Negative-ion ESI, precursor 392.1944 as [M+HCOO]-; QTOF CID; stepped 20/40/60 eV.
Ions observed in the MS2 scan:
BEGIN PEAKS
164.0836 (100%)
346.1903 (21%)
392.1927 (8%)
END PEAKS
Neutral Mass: 347.1957
Candidate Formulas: C17H25N5O3 (+1.3 ppm), C15H27F2N5S (+1.9 ppm), C16H29NO7 (+5.2 ppm), C17H28ClF2N3 (+6.4 ppm); 23 CHNOPSFCl formulas within 10 ppm
Formula: C17H25N5O3
Neutral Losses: CH2O2 (formic acid from the adduct) to 346.1903
Smiles: C(=O)(CCNC(=O)NC(C)c1cccnc1)N1CCN(C(C)=O)CC1
